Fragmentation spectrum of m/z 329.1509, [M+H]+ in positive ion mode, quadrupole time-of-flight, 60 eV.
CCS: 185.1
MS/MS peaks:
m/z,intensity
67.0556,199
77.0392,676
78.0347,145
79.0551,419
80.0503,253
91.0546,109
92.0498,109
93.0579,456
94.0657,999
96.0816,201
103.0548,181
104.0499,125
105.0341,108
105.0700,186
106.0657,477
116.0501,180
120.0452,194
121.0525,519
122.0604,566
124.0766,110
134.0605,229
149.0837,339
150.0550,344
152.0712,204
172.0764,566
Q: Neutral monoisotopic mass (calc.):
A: 328.1423
Q: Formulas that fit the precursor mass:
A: C18H20N2O4 (+4.0 ppm), C12H29N2O2PS2 (+8.6 ppm), C9H19F3N8S (+9.4 ppm); 50 CHNOPSFCl formulas within 10 ppm
Q: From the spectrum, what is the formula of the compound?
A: C18H20N2O4
Q: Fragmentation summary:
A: 122.0604 C7H8NO+, 94.0657 C6H8N+, 77.0392 C6H5+
Q: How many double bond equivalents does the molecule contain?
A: 10
Q: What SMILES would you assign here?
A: O=C(Nc1ccc2c(c1)CCCO2)c1coc(C2CCOCC2)n1
